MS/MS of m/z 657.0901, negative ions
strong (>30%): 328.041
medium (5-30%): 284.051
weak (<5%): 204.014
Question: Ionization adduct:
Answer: [2M-H]-
Question: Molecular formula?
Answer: C12H12FN3O5S
Question: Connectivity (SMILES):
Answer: COc1ccc(S(=O)(=O)Nc2cc(C(=O)O)n(C)n2)cc1F
Question: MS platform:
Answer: Bruker timsTOF Pro 2
Question: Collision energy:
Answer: 20 eV
Question: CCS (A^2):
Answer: 227.7
